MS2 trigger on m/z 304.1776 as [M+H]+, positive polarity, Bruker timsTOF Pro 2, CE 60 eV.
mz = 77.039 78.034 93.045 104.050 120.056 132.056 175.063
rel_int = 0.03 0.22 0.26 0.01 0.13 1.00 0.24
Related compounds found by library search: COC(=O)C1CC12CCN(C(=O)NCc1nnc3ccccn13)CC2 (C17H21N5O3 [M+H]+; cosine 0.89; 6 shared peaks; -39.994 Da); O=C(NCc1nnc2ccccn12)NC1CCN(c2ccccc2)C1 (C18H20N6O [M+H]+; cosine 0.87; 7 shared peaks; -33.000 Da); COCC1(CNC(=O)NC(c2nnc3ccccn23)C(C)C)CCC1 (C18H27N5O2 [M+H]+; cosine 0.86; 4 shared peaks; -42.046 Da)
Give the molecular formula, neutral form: C15H21N5O2
Write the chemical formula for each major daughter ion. 175.063 C8H7N4O+, 132.056 C7H6N3+, 93.045 C5H5N2+
What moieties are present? urea, pyridine, morpholine
Give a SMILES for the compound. O1CCN(C(=O)NCc2nnc3ccccn23)CC1(C)CC
